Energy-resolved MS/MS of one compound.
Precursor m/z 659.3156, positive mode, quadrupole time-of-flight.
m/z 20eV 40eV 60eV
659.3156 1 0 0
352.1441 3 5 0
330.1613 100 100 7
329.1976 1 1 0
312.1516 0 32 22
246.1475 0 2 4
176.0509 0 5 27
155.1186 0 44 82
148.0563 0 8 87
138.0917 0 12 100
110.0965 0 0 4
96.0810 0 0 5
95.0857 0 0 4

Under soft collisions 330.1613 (C18H21FN3O2+) leads; under hard collisions 138.0917 (C8H12NO+) leads.
{"adduct": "[2M+H]+", "formula": "C18H20FN3O2", "smiles": "O=C1CCC(NC(=O)Cc2c[nH]c3cc(F)ccc23)C2(CCC2)N1"}
